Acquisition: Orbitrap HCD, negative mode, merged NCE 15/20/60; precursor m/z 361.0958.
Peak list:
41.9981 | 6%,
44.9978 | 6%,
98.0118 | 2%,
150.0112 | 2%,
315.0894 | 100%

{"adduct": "[M+HCOO]-", "neutral_mass": "316.0979", "formula": "C17H17ClN2O2", "fragments": "315.0894 C17H16ClN2O2-, 41.9981 CNO-", "neutral_losses": "CH2O2 (formic acid from the adduct) to 315.0894", "smiles": "CC(NC(=O)CNC(=O)c1cccc(Cl)c1)c1ccccc1"}
